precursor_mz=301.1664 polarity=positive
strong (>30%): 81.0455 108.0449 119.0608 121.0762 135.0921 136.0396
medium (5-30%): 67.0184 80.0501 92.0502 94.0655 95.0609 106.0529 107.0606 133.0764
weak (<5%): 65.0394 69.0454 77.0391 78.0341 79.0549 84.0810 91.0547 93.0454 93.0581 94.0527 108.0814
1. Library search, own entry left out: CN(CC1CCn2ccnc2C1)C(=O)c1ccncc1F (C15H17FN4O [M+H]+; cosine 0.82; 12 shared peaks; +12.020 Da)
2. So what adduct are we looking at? [M+H]+
3. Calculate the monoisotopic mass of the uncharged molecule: 300.1586
4. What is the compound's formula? C16H20N4O2
5. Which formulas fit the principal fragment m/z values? 135.0921 C8H11N2+, 121.0762 C7H9N2+, 119.0608 C7H7N2+, 108.0449 C6H6NO+, 81.0455 C4H5N2+
6. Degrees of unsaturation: 9
7. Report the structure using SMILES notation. Cc1cc(C(=O)N(C)CC2CCc3nccn3C2)cc(O)n1
8. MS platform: Bruker timsTOF Pro 2
9. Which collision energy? 60 eV
10. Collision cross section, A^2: 171.1
